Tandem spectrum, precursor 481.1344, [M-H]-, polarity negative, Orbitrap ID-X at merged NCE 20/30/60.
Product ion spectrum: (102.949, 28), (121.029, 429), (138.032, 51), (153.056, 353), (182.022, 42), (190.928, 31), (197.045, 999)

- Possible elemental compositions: C27H28ClO4P (+0.6 ppm), C26H30Cl2F2S (+0.7 ppm), C27H20ClFN6 (-1.1 ppm), C22H26O12 (-1.6 ppm); 199 CHNOPSFCl formulas within 5 ppm
- Best-fit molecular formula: C22H26O12
- Parent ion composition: C22H25O12-
- Fragment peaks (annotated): 197.045 C9H9O5-; 153.056 C8H9O3-; 121.029 C7H5O2-
- Which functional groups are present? ester; phenol; alcohol; methoxy; glycoside; benzene ring
- Elucidated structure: COc1cc(C(=O)OCc2ccc(OC3OC(CO)C(O)C(O)C3O)c(O)c2)cc(OC)c1O
